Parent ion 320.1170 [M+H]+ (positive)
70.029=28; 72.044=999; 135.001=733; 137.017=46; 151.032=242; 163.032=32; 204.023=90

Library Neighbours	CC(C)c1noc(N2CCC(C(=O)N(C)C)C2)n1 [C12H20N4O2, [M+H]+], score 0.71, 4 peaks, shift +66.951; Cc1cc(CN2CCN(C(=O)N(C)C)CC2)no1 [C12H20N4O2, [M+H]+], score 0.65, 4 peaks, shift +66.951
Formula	C14H17N5O2S
Smiles	CN(C)C(=O)N1CCN(C(=O)c2ncnc3ccsc23)CC1
Instrument	Orbitrap ID-X
Collision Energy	NCE 60
